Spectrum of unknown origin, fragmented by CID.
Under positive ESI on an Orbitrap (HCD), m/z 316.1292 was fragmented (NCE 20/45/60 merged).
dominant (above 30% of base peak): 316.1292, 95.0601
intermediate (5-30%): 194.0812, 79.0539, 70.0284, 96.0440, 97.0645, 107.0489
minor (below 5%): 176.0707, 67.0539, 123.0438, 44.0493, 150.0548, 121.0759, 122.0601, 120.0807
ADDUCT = [M+H]+
FRAGMENTS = 194.0812 C10H12NO3+, 96.0440 C5H6NO+, 95.0601 C5H7N2+, 79.0539 C6H7+, 70.0284 C3H4NO+
FORMULA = C16H17N3O4
RDBE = 10
GROUPS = amide; imide; pyridine
SMILES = CC(C(=O)Nc1ccncc1)N1C(=O)C2C3CCC(O3)C2C1=O
